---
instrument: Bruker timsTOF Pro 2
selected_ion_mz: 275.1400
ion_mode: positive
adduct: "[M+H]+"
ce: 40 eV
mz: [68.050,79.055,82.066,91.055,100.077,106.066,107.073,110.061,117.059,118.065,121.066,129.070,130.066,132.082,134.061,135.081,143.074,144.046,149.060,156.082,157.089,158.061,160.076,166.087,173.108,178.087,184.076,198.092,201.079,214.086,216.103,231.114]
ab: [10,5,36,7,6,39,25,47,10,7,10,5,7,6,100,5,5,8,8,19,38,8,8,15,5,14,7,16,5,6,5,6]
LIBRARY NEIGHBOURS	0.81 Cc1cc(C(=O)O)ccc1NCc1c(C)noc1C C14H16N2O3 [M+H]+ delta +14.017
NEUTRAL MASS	274.1317
FORMULA	C15H18N2O3
FRAGMENTS	134.061 C8H8NO+; 110.061 C6H8NO+; 106.066 C7H8N+
SMILES	COC(=O)c1ccc(NCc2c(C)noc2C)c(C)c1
NAME	methyl 4-{[(3,5-dimethyl-1,2-oxazol-4-yl)methyl]amino}-3-methylbenzoate
